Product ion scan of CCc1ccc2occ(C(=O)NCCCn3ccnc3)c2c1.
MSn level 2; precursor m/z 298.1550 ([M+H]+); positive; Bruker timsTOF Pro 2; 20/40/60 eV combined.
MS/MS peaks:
(91.0550) 3 C7H7+ / (115.0549) 7 C9H7+ / (117.0705) 3 C9H9+ / (130.0418) 7 / (158.0368) 3 / (173.0603) 100 C11H9O2+ / (230.1187) 75 C14H16NO2+ / (298.1552) 8 C17H20N3O2+
